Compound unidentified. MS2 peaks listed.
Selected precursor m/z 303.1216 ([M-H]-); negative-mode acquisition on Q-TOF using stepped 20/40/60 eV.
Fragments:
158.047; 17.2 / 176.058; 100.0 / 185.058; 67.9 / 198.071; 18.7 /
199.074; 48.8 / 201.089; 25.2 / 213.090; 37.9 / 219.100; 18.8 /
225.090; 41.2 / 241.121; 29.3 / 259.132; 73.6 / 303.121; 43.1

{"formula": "C13H16N6O3", "smiles": "Nc1c(N2CCOC(CC(=O)O)C2)ncnc1-n1cccn1", "name": "2-{4-[5-amino-6-(1H-pyrazol-1-yl)pyrimidin-4-yl]morpholin-2-yl}acetic acid"}
